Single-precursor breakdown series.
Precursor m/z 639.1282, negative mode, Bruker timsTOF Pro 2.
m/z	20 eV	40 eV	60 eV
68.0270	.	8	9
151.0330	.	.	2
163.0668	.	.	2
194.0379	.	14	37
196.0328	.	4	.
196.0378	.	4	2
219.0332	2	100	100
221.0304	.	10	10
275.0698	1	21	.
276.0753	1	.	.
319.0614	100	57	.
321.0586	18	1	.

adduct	[2M-H]-
fragments	194.0379 C10H9ClNO-
formula	C14H13ClN4O3
smiles	c1ccc(C2CC2C(=O)Nc2ncn(CC(=O)O)n2)c(Cl)c1
